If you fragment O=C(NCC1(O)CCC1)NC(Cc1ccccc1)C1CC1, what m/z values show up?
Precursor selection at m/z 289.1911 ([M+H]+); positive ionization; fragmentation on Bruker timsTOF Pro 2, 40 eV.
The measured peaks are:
abundant (over 30%): m/z 84.0808 [C5H10N+]; 91.0544 [C7H7+]
less abundant (5 to 30%): m/z 67.0543 [C5H7+]; 102.0916 [C5H12NO+]; 105.0698 [C8H9+]; 117.0699 [C9H9+]; 120.0814 [C8H10N+]; 130.0779 [C10H10+]; 145.1016 [C11H13+]; 162.1283 [C11H16N+]
low abundance (up to 5%): m/z 65.0385 [C5H5+]; 103.0545 [C8H7+]; 106.0662; 115.0555 [C9H7+]; 127.0868 [C6H11N2O+]
